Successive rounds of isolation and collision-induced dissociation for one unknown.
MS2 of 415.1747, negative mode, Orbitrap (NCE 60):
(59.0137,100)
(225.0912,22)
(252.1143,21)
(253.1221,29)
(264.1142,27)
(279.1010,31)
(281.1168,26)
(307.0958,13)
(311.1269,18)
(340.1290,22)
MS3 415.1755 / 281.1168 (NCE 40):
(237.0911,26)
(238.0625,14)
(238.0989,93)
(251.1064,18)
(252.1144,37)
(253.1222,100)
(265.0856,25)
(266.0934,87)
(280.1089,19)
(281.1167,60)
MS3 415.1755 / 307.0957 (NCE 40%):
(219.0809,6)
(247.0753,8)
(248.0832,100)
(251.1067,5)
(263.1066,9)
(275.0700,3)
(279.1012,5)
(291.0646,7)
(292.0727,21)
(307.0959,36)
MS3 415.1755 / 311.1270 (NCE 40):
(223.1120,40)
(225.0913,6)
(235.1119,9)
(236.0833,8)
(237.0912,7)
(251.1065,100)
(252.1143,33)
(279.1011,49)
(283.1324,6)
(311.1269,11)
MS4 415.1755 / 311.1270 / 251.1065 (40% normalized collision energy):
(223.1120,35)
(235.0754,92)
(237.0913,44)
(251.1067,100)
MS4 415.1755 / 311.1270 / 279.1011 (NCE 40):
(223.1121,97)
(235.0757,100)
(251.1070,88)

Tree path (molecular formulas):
C23H27O7-, minus C5H10O4 gives C18H17O3-
C23H27O7-, minus C4H12O3 gives C19H15O4-
C23H27O7-, minus C4H8O3 gives C19H19O4-, minus C2H4O2 gives C17H15O2-
C23H27O7-, minus C4H8O3 gives C19H19O4-, minus CH4O gives C18H15O3-
Which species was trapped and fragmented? [M-H]-. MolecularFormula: C23H28O7. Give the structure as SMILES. COC(=O)C1(C)C(=O)C=CC2(C)c3c(O)cc(C(C)C)cc3C(O)C(OC(C)=O)C12. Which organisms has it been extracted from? Leonurus sibiricus, Chaiturus marrubiastrum.
